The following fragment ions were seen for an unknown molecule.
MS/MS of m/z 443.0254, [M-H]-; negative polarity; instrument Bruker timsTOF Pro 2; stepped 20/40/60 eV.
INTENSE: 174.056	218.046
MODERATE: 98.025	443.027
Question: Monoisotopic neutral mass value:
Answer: 444.0321
Question: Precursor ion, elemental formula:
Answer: C20H16BrN2O5-
Question: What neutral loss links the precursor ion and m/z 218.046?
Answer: C9H8BrNO
Question: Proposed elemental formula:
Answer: C20H17BrN2O5
Question: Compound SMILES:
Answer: Cc1cc(Br)ccc1NC(=O)COC(=O)c1ccc(N2C(=O)CCC2=O)cc1
